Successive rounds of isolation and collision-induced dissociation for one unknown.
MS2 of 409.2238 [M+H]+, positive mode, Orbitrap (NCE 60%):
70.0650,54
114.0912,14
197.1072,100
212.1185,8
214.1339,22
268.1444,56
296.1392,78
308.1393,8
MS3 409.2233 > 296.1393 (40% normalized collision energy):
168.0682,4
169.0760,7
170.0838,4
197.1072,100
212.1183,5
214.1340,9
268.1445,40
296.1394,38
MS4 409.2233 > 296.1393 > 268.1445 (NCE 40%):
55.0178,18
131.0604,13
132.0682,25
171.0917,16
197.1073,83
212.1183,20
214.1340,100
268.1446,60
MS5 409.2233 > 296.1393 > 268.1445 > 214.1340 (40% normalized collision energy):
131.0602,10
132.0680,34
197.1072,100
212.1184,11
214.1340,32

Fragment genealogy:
C23H29N4O3+ -(C6H11NO)-> C17H18N3O2+ -(CO)-> C16H18N3O+ -(C3H2O)-> C13H16N3+
1. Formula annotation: C23H28N4O3
2. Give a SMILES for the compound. O=C(C1CC(=O)N(C2CCOCC2)C1)N1CCC(c2ccc3cccnc3n2)CC1
